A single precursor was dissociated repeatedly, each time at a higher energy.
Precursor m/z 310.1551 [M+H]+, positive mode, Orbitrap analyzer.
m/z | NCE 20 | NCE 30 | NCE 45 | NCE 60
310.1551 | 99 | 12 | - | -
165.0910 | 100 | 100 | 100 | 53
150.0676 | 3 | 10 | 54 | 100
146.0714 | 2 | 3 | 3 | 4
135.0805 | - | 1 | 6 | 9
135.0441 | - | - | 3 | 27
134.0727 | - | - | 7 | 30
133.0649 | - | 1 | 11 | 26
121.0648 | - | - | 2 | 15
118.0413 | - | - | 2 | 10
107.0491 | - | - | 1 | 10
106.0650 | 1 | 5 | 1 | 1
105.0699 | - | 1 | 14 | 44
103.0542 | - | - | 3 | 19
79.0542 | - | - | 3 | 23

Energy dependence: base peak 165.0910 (C10H13O2+) at low CE -> 150.0676 (C9H10O2+) at high CE.
Question: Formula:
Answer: C18H19N3O2
Question: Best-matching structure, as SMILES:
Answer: COc1ccc(CCNc2cnc3ccccc3n2)cc1OC
